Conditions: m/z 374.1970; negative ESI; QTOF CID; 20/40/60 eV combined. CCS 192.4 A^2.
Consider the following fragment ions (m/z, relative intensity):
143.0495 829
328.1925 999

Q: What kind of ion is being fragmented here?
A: [M+HCOO]-
Q: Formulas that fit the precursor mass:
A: C20H27NO3 (-0.9 ppm), C15H30F3NOS (-3.7 ppm), C16H31N3S2 (+8.7 ppm); 20 CHNOPSFCl formulas within 10 ppm
Q: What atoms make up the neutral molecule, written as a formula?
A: C20H27NO3
Q: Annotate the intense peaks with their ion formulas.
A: 328.1925 C20H26NO3-, 143.0495 C10H7O-
Q: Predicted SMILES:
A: CCC(CC)(CCO)NC(=O)C(C)Oc1cccc2ccccc12
